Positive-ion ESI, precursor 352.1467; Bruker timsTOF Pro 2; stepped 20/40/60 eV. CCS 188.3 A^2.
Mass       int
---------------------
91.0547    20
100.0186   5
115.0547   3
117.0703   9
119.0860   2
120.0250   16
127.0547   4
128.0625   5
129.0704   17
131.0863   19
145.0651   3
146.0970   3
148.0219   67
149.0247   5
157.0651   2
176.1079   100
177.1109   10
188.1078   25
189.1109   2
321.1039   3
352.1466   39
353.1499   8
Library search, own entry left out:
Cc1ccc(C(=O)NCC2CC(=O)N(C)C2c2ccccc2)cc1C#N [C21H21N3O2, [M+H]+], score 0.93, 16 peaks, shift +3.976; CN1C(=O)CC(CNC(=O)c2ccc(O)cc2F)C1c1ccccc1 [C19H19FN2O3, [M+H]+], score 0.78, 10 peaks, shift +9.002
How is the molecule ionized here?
[M+H]+
Identify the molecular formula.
C20H18FN3O2
Rings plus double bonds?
13
Translate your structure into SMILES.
CN1C(=O)CC(CNC(=O)c2ccc(F)c(C#N)c2)C1c1ccccc1
